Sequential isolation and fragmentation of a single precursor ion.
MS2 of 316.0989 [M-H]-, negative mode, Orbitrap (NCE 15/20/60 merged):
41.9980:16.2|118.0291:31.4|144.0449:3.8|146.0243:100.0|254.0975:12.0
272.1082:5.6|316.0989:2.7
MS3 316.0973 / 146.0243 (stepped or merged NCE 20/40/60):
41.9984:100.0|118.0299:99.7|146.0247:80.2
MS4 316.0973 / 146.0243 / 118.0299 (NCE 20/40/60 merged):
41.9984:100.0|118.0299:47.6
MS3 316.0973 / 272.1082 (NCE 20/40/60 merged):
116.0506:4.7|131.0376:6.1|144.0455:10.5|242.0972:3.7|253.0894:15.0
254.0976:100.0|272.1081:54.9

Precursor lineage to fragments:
C20H14NO3-, minus C12H10O gives C8H4NO2-, minus CO gives C7H4NO-
C20H14NO3-, minus CO2 gives C19H14NO-
Formula	C20H15NO3
Smiles	O=C(CC1(O)C(=O)Nc2ccccc21)c1ccc2ccccc2c1
